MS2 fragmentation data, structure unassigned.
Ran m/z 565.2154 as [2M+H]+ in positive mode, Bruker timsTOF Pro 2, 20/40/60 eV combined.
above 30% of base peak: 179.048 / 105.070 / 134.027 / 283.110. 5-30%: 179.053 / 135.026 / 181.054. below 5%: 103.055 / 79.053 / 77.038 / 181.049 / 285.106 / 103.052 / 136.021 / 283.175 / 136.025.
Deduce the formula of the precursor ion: C26H37N4O6S2+
What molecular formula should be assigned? C13H18N2O3S
Index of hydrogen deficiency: 6
Molecular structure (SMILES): CC(NC(=O)CN1CCCS1(=O)=O)c1ccccc1
